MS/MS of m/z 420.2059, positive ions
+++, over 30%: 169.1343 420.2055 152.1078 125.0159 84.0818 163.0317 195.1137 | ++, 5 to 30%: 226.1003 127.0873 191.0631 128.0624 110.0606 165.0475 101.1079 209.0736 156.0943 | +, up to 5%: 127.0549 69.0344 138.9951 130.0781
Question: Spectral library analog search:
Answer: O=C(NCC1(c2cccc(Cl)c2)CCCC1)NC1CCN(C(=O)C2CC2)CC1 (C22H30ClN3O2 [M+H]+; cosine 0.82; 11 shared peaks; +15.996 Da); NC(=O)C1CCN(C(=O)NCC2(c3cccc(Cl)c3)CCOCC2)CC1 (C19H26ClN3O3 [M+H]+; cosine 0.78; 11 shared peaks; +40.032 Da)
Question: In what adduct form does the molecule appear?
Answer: [M+H]+
Question: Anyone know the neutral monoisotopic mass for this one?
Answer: 419.1976
Question: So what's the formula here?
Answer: C22H30ClN3O3
Question: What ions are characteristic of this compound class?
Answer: 125.0159 = chlorobenzyl, 84.0818 = tetrahydropyridinium (piperidine type)
Question: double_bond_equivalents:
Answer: 9
Question: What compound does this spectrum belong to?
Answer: 3-{[4-(4-chlorophenyl)oxan-4-yl]methyl}-1-(1-cyclopropanecarbonylpiperidin-4-yl)urea
Question: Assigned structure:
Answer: O=C(NCC1(c2ccc(Cl)cc2)CCOCC1)NC1CCN(C(=O)C2CC2)CC1
Question: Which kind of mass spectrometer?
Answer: Bruker timsTOF Pro 2
Question: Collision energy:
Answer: stepped 20/40/60 eV
Question: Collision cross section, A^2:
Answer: 196.0
